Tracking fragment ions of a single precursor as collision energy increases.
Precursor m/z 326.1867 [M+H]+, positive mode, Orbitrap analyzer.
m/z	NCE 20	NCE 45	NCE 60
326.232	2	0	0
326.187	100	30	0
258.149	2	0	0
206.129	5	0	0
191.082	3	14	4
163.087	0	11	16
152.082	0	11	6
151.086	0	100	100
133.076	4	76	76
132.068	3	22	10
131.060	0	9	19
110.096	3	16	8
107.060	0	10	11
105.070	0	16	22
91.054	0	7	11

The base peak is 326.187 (C19H24N3O2+) when the collision energy is low and 151.086 (C8H11N2O+) when it is high.
{"fragments": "191.082 C10H11N2O2+; 163.087 C9H11N2O+; 152.082 C7H10N3O+; 151.086 C8H11N2O+; 133.076 C8H9N2+; 132.068 C8H8N2+; 131.060 C8H7N2+; 107.060 C6H7N2+", "formula": "C19H23N3O2", "smiles": "O=C(Cn1cnc2c(c1=O)CCCC2)NCCCc1ccccc1"}
